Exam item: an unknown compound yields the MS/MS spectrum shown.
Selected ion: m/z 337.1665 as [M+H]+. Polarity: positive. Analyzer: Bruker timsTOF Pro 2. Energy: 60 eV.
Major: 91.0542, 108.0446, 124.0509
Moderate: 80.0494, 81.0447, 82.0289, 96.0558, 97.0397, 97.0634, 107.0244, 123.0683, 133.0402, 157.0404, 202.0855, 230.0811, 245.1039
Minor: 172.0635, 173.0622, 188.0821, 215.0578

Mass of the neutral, [M+H]+ basis: 337.1665 - 1.0073 = 336.1592 Da
A 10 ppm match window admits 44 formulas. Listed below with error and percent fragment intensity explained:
C10H22FN8O2P +1.4 ppm, 98%
C16H21FN4O3 -1.6 ppm, 99%
C19H20N4O2 +1.8 ppm, 99%
C12H17FN10O +6.4 ppm, 98%
C16H24N4O2S -8.3 ppm, 99%
Tie-break: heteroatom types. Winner C19H20N4O2 (+1.8 ppm, RDBE 12); runner-up C16H21FN4O3 needs more element kinds.
Explaining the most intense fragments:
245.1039 C12H13N4O2+, loss of toluene (C7H8)
230.0811 C11H10N4O2+, loss of C8H11
124.0509 C5H6N3O+, loss of C14H15NO
123.0683 C5H7N4+, loss of C14H14O2
107.0244 C5H3N2O+, loss of C14H18N2O
91.0542 C7H7+, loss of C12H14N4O2; benzyl/tropylium
81.0447 C4H5N2+, loss of C15H16N2O2
Cleavage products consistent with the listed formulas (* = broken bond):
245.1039 *N(C(=O)c1cnn(C)c1N)c1ccc(OC)cc1
124.0509 *C(=O)c1cnn(C)c1N
107.0244 *C(=O)c1cnn(C)c1*
91.0542 *Cc1ccccc1
We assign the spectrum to 5-amino-N-benzyl-N-(4-methoxyphenyl)-1-methyl-1H-pyrazole-4-carboxamide, formula C19H20N4O2, SMILES COc1ccc(N(Cc2ccccc2)C(=O)c2cnn(C)c2N)cc1.
